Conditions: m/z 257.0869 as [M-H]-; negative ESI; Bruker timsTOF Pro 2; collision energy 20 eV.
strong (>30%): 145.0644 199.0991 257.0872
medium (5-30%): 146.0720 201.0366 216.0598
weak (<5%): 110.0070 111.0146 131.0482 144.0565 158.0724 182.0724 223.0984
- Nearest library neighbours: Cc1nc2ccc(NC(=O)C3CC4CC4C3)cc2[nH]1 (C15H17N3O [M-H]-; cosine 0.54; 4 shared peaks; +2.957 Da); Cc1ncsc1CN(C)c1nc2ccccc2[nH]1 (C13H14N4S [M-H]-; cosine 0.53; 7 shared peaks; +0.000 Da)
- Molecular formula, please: C13H14N4S
- Formula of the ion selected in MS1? C13H13N4S-
- Major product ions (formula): 158.0724 C9H8N3-; 146.0720 C8H8N3-; 145.0644 C8H7N3-
- Write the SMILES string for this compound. Cc1ncc(CN(C)c2nc3ccccc3[nH]2)s1
